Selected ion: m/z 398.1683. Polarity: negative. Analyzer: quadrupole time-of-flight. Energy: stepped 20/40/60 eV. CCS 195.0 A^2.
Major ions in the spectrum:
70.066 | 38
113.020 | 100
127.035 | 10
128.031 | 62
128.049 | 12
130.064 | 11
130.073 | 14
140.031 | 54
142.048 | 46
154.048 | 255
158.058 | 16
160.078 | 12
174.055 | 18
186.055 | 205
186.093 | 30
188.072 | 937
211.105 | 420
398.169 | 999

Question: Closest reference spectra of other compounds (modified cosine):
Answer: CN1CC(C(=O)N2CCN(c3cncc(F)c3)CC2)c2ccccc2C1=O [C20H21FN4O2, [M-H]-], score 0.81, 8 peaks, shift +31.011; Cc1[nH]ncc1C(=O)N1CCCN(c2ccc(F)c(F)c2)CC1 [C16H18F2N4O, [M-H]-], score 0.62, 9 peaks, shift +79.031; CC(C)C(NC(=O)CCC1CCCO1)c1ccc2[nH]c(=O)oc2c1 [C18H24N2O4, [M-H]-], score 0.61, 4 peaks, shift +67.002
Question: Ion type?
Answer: [M-H]-
Question: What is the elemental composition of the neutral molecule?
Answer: C22H23F2N3O2
Question: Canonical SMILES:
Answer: CN1CC(C(=O)N2CCCN(c3ccc(F)c(F)c3)CC2)c2ccccc2C1=O
